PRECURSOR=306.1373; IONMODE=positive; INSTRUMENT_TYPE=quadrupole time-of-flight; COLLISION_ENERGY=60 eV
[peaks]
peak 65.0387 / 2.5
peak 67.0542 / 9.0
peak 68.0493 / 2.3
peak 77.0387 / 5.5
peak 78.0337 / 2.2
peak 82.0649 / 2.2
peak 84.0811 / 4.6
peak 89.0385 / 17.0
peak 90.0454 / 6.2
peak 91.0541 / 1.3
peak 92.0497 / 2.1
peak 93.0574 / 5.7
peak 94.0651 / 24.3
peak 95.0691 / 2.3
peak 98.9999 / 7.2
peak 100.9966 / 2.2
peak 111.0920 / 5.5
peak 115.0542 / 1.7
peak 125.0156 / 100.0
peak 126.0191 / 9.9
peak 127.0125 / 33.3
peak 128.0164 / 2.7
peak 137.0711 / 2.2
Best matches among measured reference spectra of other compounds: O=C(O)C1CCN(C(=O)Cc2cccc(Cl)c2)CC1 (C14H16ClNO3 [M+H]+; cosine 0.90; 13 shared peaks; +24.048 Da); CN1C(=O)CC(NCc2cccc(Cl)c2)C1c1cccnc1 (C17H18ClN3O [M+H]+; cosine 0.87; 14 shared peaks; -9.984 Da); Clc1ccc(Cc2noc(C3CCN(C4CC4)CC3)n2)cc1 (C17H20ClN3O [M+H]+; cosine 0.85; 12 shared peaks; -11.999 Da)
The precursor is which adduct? [M+H]+
Formula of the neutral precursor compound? C16H20ClN3O
Annotate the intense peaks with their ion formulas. 125.0156 C7H6Cl+, 94.0651 C6H8N+, 89.0385 C7H5+
Structure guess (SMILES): CC(Cc1ccccc1Cl)NC(=O)N1CCC(C#N)CC1
Which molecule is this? N-[1-(2-chlorophenyl)propan-2-yl]-4-cyanopiperidine-1-carboxamide
